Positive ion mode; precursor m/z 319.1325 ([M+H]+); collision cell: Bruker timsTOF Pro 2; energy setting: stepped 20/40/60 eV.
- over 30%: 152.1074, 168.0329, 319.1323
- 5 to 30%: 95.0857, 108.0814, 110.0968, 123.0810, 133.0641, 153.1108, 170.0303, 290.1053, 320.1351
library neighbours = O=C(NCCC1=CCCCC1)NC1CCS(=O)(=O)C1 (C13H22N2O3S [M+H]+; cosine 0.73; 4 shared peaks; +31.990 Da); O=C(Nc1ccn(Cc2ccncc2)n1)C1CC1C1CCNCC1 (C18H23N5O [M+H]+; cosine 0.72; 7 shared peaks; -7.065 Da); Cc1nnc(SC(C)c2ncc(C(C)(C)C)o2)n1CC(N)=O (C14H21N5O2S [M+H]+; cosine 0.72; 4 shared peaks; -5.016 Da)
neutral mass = 318.1247
formula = C16H19ClN4O
fragments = 168.0329 C7H7ClN3+; 152.1074 C9H14NO+; 133.0641 C9H9O+
smiles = O=C(Nc1n[nH]c2c(Cl)cccc12)C1CC1C1CCNCC1
